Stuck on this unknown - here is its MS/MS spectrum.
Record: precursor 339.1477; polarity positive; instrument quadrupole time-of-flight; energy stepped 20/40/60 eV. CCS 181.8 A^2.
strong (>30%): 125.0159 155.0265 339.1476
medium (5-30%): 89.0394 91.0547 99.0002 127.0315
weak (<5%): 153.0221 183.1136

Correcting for [M+H]+, the parent compound comes out at 339.1477 - 1.0073 = 338.1404 Da.
Formula: C17H23ClN2O3, +2.1 ppm, RDBE 7 (one of 55 candidates at 10 ppm).
Taking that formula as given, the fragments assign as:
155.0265 C8H8ClO+, loss of C9H16N2O2
127.0315 C7H8Cl+, loss of C10H16N2O3
125.0159 C7H6Cl+, loss of C10H18N2O3; chlorobenzyl
91.0547 C7H7+, loss of C10H17ClN2O3; benzyl/tropylium
89.0394 C7H5+, loss of C10H19ClN2O3
Portions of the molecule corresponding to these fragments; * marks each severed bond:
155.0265 *Cc1cc(Cl)ccc1OC
127.0315 *Cc1cc(Cl)ccc1*
125.0159 *Cc1cc(Cl)ccc1*
Spectrum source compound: COc1ccc(Cl)cc1CN1CCN(C(=O)C2CCCO2)CC1, C17H23ClN2O3.
